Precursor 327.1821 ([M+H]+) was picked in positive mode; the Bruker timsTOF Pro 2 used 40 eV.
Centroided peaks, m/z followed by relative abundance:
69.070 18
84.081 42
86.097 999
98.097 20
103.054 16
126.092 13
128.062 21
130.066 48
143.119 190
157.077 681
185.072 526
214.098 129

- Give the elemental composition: C18H22N4O2
- SMILES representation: O=C(Cc1ccc(-n2cccn2)cc1)NCC(=O)N1CCCCC1
